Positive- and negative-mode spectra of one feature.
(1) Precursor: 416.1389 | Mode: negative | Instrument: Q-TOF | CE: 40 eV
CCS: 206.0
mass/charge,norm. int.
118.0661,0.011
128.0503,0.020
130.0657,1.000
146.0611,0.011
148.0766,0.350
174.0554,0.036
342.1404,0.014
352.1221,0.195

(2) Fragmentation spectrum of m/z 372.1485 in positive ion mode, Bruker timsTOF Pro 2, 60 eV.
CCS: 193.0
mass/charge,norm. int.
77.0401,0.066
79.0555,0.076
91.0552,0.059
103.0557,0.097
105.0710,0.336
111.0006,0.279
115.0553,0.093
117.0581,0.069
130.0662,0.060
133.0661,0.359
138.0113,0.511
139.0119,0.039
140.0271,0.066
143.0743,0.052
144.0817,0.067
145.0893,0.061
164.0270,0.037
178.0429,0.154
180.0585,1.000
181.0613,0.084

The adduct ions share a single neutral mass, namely 371.1407 from 416.1389 as [M+HCOO]-, 371.1412 from 372.1485 as [M+H]+.
What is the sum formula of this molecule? C20H22ClN3O2. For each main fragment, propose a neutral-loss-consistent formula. from the [M+HCOO]- precursor, 352.1221 C20H19ClN3O-, 174.0554 C10H8NO2-, 148.0766 C9H10NO-, 130.0657 C9H8N-. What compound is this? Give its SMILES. O=C(NC1CCN(c2cccc(Cl)c2)C1)NC1c2ccccc2CC1O.
